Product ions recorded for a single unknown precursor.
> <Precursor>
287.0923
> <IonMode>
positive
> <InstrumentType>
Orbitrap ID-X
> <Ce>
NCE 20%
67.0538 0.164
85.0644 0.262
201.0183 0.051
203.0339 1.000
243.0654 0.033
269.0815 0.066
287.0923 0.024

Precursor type [M+H-H2O]+; M(neutral) = 287.0923 + 17.0033 = 304.0956 Da.
Q: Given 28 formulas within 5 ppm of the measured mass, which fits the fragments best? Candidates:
C9H16N6O4S +0.7 ppm, 6%
C8H18ClFN4O5 +2.0 ppm, 73%
C16H16O6 +3.0 ppm, 73%
C14H18F2O3S +3.7 ppm, 73%
Parsimony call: C16H16O6 (+3.0 ppm, RDBE 9) beats C14H18F2O3S, which covers the fragments equally but needs more heteroatom kinds.
Sub-formulas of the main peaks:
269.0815 C16H13O4+, loss of water (H2O)
243.0654 C14H11O4+, loss of C2H4O
203.0339 C11H7O4+, loss of C5H8O
201.0183 C11H5O4+, loss of C5H10O
85.0644 C5H9O+, loss of C11H6O4
67.0538 C5H7+, loss of C11H8O5
Fragment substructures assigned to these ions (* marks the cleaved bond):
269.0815 *C(COc1c2occc2cc2ccc(=O)oc12)C(*)(C)C
203.0339 *Oc1c2occc2cc2ccc(=O)oc12
201.0183 *Oc1c2occc2cc2ccc(=O)oc12
Record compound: Heraclenol [C16H16O6] CC(C)(O)C(O)COc1c2occc2cc2ccc(=O)oc12
Isomers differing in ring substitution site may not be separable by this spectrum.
